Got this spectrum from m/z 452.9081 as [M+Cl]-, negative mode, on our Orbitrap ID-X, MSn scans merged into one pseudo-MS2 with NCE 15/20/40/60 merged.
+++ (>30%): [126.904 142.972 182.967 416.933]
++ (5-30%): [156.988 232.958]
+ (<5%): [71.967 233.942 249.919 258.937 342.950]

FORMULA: C14H12ClIN2OS
NEUTRAL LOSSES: ClH (hydrogen chloride) to 416.933
DIAGNOSTIC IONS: 126.904 = iodide
SMILES: Cc1cc(I)cnc1NC(=O)CSc1ccc(Cl)cc1
NAME: 2-[(4-chlorophenyl)sulfanyl]-N-(5-iodo-3-methyl-2-pyridinyl)acetamide
